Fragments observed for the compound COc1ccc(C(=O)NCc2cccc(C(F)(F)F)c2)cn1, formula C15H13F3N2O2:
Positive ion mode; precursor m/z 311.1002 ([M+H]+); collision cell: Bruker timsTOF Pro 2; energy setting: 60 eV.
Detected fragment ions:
[232.0583, 2]|[174.0537, 5] <C8H7F3N+>|[159.0426, 100] <C8H6F3+>|[153.0653, 3] <C7H9N2O2+>|[139.0361, 7]|[136.0399, 8] <C7H6NO2+>|[135.0563, 6]|[122.0246, 22] <C6H4NO2+>|[119.0299, 6]|[109.0479, 62]|[108.0455, 11]|[106.0662, 3]|[106.0300, 2]|[95.0136, 6]|[94.0293, 14]|[93.0214, 4] <C5H3NO+>|[80.0499, 7] <C5H6N+>|[78.0341, 21] <C5H4N+>|[77.0266, 4]|[67.0421, 4] <C4H5N+>
CCS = 175.4
